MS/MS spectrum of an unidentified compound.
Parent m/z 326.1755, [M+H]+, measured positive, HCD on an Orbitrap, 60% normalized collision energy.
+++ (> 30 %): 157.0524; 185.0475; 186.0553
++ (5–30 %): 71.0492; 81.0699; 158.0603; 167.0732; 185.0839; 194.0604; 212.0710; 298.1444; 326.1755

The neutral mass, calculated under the [M+H]+ assumption, is 326.1755 - 1.0073 = 325.1682 Da.
Accurate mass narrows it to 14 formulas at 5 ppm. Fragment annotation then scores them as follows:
C13H23N7OS -0.8 ppm, 41%
C20H23NO3 +1.3 ppm, 100%
C10H21F2N7O3 +2.6 ppm, 57%
C14H24N5O2P +4.5 ppm, 33%
Taking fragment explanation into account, C20H23NO3 ranks highest (+1.3 ppm; RDBE 10).
Top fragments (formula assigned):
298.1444 C18H20NO3+, loss of ethylene (C2H4)
212.0710 C13H10NO2+, loss of C7H14O
186.0553 C11H8NO2+, loss of C9H16O
185.0475 C11H7NO2+, loss of C9H17O
158.0603 C10H8NO+, loss of C10H16O2
157.0524 C10H7NO+, loss of C10H17O2
81.0699 C6H9+, loss of C14H15NO3
Each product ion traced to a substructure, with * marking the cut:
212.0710 *C(=O)c1ccc2nc3c(cc2c1)CCCO3
81.0699 *C1CCC(*)CC1
Likely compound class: Quinolines and derivatives / Quinolones and derivatives
The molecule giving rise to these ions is COC1CCC(C(=O)c2ccc3nc4c(cc3c2)CCCO4)CC1 (C20H23NO3).
